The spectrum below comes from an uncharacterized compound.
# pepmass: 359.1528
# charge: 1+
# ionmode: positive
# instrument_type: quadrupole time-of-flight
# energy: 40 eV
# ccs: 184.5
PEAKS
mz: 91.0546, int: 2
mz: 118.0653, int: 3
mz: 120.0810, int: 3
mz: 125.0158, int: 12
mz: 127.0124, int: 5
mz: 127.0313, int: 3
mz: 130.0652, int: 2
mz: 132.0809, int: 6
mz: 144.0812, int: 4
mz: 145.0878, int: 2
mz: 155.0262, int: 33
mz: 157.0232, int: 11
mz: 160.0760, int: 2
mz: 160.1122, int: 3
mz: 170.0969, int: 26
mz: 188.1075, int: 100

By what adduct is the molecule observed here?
[M+H]+
Formula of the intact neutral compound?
C20H23ClN2O2
What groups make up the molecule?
lactam, methoxy, secondary amine, benzene ring, aryl chloride
Which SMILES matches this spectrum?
COc1cccc(Cl)c1CNC(C)c1cccc(N2CCCC2=O)c1
